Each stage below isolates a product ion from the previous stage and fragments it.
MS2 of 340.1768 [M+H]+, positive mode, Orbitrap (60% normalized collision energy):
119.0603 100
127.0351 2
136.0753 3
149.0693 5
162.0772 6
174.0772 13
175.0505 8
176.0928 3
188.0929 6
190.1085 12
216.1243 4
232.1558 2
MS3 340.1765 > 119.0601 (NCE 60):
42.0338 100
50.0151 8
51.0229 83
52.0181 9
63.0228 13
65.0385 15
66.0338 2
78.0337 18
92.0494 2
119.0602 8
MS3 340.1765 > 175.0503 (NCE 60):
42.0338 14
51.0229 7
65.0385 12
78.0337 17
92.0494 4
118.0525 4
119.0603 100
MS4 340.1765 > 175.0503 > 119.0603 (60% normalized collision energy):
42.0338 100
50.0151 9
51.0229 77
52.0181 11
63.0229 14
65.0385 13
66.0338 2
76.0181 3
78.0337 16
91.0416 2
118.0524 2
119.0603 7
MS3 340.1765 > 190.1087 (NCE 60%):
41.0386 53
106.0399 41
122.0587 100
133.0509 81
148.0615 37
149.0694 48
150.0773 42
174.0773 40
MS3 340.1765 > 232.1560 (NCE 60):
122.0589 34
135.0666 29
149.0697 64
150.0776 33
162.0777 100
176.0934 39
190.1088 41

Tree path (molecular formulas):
C18H22N5O2+ -(C11H15N3O2)-> C7H7N2+
C18H22N5O2+ -(C9H15N3)-> C9H7N2O2+ -(C2O2)-> C7H7N2+
Give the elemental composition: C18H21N5O2. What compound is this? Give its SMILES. Cn1cc(-c2ccc(C(=O)N3CCC(c4ccnn4C)CC3)o2)cn1.
